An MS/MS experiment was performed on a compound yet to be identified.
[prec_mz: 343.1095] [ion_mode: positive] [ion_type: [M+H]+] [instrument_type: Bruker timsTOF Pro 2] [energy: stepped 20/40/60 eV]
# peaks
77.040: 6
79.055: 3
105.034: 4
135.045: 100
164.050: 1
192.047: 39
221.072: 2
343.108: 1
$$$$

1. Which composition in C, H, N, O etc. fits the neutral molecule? C18H15FN2O4
2. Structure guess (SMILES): O=C1CCc2cc(C(=O)NCc3ccc4c(c3)OCO4)c(F)cc2N1
